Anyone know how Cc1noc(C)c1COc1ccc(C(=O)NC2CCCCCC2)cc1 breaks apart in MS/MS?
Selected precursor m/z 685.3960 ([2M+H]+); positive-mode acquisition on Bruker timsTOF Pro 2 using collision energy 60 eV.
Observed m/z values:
mz,intensity,formula
110.0607,2,C6H8NO+
121.0292,9,C7H5O2+
138.0561,50,C7H8NO2+
234.1496,100,C14H20NO2+
343.2024,8,C20H27N2O3+
